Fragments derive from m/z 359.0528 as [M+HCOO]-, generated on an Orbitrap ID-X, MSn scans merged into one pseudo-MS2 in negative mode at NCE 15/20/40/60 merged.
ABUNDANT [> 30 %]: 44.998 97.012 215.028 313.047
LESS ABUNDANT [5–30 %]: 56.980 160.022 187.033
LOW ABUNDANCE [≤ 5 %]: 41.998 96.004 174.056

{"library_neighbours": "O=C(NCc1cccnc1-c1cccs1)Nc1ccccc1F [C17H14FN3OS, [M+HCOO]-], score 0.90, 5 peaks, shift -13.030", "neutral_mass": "314.0548", "candidate_formulas": "C16H14N2OS2 (-0.5 ppm), C18H9F3O2 (-2.8 ppm), C13H12F2N2O3S (+3.0 ppm); 41 CHNOPSFCl formulas within 5 ppm", "formula": "C16H14N2OS2", "diagnostic_ions": "41.998 = cyanate", "smiles": "Cc1ccc(C(=O)NCc2cncc(-c3cccs3)c2)s1"}
